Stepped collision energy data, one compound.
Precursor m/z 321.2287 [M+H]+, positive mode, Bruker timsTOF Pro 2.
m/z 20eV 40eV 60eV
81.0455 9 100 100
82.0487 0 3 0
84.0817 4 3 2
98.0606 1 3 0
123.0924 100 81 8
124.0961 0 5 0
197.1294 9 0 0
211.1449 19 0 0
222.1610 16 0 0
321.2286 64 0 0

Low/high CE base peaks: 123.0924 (C7H11N2+) / 81.0455 (C4H5N2+).
FORMULA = C17H28N4O2
SMILES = CC(C)n1cc(CN2CC(OC)CC2C(=O)N2CCCC2)cn1
